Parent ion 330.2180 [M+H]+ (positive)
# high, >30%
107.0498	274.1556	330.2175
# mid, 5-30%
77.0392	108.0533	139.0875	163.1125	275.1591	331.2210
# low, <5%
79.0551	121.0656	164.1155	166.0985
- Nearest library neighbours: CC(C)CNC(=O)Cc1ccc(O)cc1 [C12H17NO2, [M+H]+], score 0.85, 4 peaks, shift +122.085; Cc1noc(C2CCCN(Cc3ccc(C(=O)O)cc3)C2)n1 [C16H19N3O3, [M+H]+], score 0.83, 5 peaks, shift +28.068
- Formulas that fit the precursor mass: C12H27N9S (-0.9 ppm), C19H27N3O2 (+1.2 ppm), C16H31ClF3N (+3.1 ppm), C14H28ClN7 (+3.8 ppm), C14H25F2N7 (-9.8 ppm); 20 CHNOPSFCl formulas within 10 ppm
- Formula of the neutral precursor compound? C19H27N3O2
- Any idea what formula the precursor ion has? C19H28N3O2+
- Neutral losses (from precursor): C4H8 (butene) to 274.1556
- Which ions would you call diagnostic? 77.0392 = phenyl
- Hydrogen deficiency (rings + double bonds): 8
- Inferred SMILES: Cc1nnc(C2CCCN(Cc3cccc(OC(C)(C)C)c3)C2)o1
- MS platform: Bruker timsTOF Pro 2
- CE: stepped 20/40/60 eV
- Collision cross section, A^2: 191.1
